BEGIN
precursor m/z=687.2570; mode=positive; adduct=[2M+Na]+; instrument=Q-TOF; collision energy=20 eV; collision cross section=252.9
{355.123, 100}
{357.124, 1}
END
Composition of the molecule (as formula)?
C18H18F2N2O2
Annotated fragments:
355.123 C18H18F2N2NaO2+
Note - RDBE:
10
